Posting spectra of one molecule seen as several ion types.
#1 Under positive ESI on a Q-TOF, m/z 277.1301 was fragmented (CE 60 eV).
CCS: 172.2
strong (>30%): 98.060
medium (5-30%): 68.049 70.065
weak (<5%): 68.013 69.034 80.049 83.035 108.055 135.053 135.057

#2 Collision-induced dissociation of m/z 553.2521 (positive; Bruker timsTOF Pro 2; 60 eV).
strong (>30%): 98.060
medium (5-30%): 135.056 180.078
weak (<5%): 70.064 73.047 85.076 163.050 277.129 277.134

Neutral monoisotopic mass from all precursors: 276.1228 from 277.1301 as [M+H]+, 276.1224 from 553.2521 as [2M+H]+.
1. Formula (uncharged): C13H16N4O3
2. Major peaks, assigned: from the [2M+H]+ precursor, 180.078 C8H10N3O2+; 135.056 C7H7N2O+; 98.060 C5H8NO+; 70.064 C4H8N+
3. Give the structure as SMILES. CN1CC(NC(=O)c2cc(=O)[nH]c(C3CC3)n2)CC1=O
